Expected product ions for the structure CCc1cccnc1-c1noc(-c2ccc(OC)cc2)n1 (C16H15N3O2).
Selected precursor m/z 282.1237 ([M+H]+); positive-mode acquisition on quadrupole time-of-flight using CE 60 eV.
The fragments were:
- s, 30-100%: 77.039 / 92.026
- m, 5-30%: 107.050 / 135.045
- w, 0-5%: 63.024 / 79.055
